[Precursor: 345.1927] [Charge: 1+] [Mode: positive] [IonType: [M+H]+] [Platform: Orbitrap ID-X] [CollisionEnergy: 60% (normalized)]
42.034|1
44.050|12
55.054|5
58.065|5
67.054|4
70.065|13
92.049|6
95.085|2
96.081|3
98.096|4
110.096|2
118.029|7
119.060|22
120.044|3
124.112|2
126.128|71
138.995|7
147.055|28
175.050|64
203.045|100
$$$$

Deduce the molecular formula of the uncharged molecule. C18H24N4O3
Inferred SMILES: CN1CCC(CCNC(=O)c2ccc3c(c2)NC(=O)CNC3=O)CC1
